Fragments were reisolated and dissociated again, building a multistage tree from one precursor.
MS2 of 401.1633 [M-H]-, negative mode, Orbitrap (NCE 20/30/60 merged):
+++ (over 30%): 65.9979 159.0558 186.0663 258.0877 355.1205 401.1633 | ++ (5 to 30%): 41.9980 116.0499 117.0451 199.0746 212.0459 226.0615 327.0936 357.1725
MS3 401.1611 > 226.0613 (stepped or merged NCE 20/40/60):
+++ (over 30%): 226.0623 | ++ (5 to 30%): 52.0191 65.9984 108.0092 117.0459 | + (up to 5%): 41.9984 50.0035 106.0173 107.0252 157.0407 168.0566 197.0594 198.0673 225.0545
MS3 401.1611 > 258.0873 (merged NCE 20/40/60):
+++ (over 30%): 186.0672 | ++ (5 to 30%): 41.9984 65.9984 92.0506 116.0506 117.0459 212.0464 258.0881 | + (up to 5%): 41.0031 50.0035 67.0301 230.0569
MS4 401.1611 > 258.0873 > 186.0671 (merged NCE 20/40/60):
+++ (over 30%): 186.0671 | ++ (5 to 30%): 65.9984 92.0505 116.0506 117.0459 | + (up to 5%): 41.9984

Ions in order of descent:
C23H21N4O3- -(C11H13NO)-> C12H8N3O2-
C23H21N4O3- -(C10H9N)-> C13H12N3O3- -(C3H4O2)-> C10H8N3O-
FORMULA: C23H22N4O3
SMILES: CCOC(=O)c1nn(-c2ccccc2)c(=O)cc1NCCc1c[nH]c2ccccc12
